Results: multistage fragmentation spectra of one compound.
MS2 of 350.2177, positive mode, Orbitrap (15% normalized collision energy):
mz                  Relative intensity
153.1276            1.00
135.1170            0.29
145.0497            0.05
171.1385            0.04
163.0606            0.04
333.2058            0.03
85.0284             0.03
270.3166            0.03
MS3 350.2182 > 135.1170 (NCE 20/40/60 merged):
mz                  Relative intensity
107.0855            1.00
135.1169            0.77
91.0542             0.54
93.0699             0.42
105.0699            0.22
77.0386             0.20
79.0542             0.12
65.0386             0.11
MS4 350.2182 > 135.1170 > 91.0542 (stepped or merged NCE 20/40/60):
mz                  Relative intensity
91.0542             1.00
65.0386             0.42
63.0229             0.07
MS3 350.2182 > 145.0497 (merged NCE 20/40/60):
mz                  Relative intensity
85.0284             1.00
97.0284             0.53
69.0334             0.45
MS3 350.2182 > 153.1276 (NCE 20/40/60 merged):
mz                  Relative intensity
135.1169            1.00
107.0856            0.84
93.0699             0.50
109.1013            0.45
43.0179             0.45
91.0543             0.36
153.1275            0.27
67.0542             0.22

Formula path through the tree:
C16H32NO7+ -(C6H17NO7)-> C10H15+ -(C3H8)-> C7H7+
C16H32NO7+ -(C10H23NO3)-> C6H9O4+
C16H32NO7+ -(C6H15NO6)-> C10H17O+
ADDUCT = [M+NH4]+
FORMULA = C16H28O7
CLASS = Terpene glycosides
SMILES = CC(C)C1=CCC(C)(O)C(OC2OC(CO)C(O)C(O)C2O)C1
